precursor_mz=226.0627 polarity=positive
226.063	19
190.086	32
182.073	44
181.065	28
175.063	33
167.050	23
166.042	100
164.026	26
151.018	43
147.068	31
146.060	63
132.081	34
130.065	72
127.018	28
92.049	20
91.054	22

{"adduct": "[M+H]+", "formula": "C11H12ClNO2", "fragments": "182.073 C10H13ClN+, 166.042 C9H9ClN+, 146.060 C9H8NO+, 132.081 C9H10N+, 130.065 C9H8N+", "smiles": "CC1(C)C(C(=O)O)C1c1ccncc1Cl", "instrument": "Orbitrap ID-X, MSn scans merged into one pseudo-MS2", "collision_energy": "stepped or merged NCE 20/30/40/60"}
